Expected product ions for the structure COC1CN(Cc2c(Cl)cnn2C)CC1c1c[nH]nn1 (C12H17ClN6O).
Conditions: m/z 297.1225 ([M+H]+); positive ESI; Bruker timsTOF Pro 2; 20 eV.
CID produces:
major (30-100%)	129.0221; 297.1233
moderate (5-30%)	167.0935; 108.0688; 112.0763
minor (0-5%)	80.0505
Collision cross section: 164.4
